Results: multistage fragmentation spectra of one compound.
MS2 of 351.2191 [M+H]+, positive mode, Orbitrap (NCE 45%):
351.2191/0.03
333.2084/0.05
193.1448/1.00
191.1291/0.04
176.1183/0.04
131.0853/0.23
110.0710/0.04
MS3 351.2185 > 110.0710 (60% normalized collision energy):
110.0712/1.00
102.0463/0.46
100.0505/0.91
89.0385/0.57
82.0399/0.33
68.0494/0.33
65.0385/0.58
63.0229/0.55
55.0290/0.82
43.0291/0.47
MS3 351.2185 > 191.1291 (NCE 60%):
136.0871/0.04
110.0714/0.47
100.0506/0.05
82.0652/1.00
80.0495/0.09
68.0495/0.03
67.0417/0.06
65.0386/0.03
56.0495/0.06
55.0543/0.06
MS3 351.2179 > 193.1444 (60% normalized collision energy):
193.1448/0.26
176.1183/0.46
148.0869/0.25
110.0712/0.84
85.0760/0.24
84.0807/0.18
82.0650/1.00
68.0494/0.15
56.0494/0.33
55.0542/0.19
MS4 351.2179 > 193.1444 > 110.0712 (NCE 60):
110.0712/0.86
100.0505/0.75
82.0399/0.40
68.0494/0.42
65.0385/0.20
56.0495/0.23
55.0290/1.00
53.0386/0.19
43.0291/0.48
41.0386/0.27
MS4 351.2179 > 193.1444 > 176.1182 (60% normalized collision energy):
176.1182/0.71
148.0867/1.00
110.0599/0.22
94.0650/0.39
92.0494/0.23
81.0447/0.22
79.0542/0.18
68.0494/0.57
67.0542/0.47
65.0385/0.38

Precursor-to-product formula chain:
C21H27N4O+ -(C16H19NO)-> C5H8N3+
C21H27N4O+ -(C11H12O)-> C10H15N4+
C21H27N4O+ -(C11H10O)-> C10H17N4+ -(C5H9N)-> C5H8N3+
C21H27N4O+ -(C11H10O)-> C10H17N4+ -(H3N)-> C10H14N3+
1. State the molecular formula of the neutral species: C21H26N4O
2. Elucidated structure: O=C(Cc1ccc2c(c1)CCC2)N1CCC(c2nnc3n2CCC3)CC1
